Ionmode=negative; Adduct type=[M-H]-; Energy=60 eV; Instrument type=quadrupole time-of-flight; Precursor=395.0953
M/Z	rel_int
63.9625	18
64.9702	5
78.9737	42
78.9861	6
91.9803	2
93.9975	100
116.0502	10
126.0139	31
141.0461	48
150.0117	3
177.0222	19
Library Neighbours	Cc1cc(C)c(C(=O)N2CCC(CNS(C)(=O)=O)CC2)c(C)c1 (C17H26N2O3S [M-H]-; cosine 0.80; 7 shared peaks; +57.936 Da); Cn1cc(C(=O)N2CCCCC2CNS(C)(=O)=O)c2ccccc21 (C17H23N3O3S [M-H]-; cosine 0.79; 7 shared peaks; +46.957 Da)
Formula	C17H21ClN4O3S
Smiles	CS(=O)(=O)NCC1CCN(C(=O)c2ccn(-c3ccccc3Cl)n2)CC1
Name	N-({1-[1-(2-chlorophenyl)-1H-pyrazole-3-carbonyl]piperidin-4-yl}methyl)methanesulfonamide
